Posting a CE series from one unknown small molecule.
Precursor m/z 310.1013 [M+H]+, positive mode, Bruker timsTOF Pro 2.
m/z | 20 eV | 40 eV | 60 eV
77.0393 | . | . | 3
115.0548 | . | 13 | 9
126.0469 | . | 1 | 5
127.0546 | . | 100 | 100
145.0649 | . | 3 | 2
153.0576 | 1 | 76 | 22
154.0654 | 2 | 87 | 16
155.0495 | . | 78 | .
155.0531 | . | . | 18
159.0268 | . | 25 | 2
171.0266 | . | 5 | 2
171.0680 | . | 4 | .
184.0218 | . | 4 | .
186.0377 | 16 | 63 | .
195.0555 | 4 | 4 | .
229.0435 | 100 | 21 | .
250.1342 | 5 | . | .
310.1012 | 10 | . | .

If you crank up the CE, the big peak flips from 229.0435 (C12H9N2OS+) to 127.0546 (C10H7+).
Q: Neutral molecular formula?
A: C17H15N3OS
Q: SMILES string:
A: c1cccc2ccc(-c3nnc(SC(C)CCC#N)o3)cc12
